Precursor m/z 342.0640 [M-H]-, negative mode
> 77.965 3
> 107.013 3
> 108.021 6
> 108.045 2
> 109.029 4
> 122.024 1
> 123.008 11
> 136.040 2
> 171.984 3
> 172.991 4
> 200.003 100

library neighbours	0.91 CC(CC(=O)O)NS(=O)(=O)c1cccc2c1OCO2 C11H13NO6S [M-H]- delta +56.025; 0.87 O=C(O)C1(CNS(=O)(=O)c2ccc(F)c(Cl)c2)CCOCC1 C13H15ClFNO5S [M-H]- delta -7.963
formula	C14H17NO7S
fragments	200.003 C7H6NO4S-; 172.991 C6H5O4S-; 171.984 C6H4O4S-; 109.029 C6H5O2-; 108.021 C6H4O2-
rdbe	7
smiles	O=C(O)C1(CNS(=O)(=O)c2cccc3c2OCO3)CCOCC1
instrument	Bruker timsTOF Pro 2
collision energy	40 eV
ccs	179.6
